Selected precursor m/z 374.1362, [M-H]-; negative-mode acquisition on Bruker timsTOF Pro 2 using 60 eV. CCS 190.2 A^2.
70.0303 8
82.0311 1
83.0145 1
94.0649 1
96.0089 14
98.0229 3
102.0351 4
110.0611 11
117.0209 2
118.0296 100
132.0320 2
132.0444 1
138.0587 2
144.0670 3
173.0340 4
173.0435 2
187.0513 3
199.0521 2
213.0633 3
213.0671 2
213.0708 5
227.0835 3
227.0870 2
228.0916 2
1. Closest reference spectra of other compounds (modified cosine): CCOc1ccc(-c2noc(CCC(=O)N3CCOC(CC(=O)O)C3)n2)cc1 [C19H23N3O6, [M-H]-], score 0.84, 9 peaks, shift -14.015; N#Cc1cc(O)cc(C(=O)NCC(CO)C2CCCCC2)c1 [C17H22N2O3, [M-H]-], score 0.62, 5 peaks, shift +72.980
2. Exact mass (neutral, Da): 375.1430
3. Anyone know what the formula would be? C18H21N3O6
4. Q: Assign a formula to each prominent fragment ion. 187.0513 C10H7N2O2-, 173.0340 C9H5N2O2-, 110.0611 C6H8NO-, 96.0089 C4H2NO2-, 70.0303 C3H4NO-
5. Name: 2-(4-{3-[3-(4-methoxyphenyl)-1,2,4-oxadiazol-5-yl]propanoyl}morpholin-2-yl)acetic acid
6. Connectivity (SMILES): COc1ccc(-c2noc(CCC(=O)N3CCOC(CC(=O)O)C3)n2)cc1
